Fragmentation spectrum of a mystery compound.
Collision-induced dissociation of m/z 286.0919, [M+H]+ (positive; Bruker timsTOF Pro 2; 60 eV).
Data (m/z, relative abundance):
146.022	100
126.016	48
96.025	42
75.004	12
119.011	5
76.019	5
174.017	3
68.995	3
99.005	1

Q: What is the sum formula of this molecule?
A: C11H10F3N5O
Q: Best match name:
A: N-(1,3-dimethyl-1H-1,2,4-triazol-5-yl)-6-(trifluoromethyl)pyridine-3-carboxamide
Q: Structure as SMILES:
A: Cc1nc(NC(=O)c2ccc(C(F)(F)F)nc2)n(C)n1
